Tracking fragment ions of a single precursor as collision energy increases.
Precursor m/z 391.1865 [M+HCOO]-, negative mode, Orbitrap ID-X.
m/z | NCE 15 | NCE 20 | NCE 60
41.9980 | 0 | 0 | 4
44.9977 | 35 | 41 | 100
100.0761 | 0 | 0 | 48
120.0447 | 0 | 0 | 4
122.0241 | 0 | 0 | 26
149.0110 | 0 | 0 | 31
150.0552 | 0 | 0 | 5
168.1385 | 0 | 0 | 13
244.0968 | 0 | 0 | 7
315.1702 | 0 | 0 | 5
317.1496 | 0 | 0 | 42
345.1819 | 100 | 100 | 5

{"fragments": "345.1819 C19H25N2O4-, 317.1496 C17H21N2O4-, 168.1385 C10H18NO-, 149.0110 C7H3NO3-, 122.0241 C6H4NO2-, 100.0761 C5H10NO-", "formula": "C19H26N2O4", "smiles": "CC(C)(C)C(=O)N1CCC(C(=O)Nc2ccc3c(c2)OCCO3)CC1", "name": "N-(2,3-dihydro-1,4-benzodioxin-6-yl)-1-(2,2-dimethylpropanoyl)piperidine-4-carboxamide"}
